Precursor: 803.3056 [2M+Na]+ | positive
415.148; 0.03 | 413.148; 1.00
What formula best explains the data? C23H22N2O4. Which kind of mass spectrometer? Bruker timsTOF Pro 2. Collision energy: 20 eV. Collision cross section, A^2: 264.9.
